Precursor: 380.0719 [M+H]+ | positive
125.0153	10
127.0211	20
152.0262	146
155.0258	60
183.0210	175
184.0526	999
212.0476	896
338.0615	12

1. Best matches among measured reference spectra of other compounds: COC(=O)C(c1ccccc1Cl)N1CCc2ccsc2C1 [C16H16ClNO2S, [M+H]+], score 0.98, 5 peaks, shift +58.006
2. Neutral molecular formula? C18H18ClNO4S
3. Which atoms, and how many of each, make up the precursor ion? C18H19ClNO4S+
4. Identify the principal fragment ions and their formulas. 212.0476 C10H11ClNO2+, 184.0526 C9H11ClNO+, 183.0210 C9H8ClO2+, 155.0258 C8H8ClO+, 152.0262 C8H7ClN+
5. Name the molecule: vicagrel
6. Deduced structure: O=C(C)Oc1cc2c(s1)CCN(C(C(=O)OC)c1ccccc1Cl)C2
7. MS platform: Orbitrap ID-X
8. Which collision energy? NCE 30%
